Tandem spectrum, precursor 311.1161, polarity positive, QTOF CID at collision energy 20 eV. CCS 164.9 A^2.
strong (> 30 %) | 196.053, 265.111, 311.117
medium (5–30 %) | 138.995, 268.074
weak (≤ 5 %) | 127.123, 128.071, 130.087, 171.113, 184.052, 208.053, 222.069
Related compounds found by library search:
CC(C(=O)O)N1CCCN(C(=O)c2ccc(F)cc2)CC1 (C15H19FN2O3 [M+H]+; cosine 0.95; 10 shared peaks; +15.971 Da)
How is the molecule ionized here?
[M+H]+
Determine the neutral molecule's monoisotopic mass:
310.1084
What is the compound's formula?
C15H19ClN2O3
Which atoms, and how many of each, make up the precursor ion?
C15H20ClN2O3+
MS2 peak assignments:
268.074 C13H15ClNO3+, 265.111 C14H18ClN2O+, 222.069 C12H13ClNO+, 196.053 C10H11ClNO+, 138.995 C7H4ClO+
SMILES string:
CC(C(=O)O)N1CCCN(C(=O)c2ccccc2Cl)CC1
